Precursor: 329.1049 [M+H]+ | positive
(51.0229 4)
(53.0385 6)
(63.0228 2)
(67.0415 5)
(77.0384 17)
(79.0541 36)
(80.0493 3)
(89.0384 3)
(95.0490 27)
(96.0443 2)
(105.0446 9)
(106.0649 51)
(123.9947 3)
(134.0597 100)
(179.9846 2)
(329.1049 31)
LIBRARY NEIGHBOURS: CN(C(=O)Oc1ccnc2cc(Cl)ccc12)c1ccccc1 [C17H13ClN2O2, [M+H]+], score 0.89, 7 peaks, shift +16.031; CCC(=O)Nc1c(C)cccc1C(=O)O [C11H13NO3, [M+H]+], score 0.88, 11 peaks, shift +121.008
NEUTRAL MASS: 328.0979
FORMULA: C18H17ClN2O2
GROUPS: amide, ketone, aniline nitrogen, benzene ring, aryl chloride
SMILES: Cc1cc(N)ccc1C(=O)N1CCCC(=O)c2cc(Cl)ccc21
INSTRUMENT: Orbitrap ID-X, MSn scans merged into one pseudo-MS2
COLLISION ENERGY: merged NCE 15/20/40/60
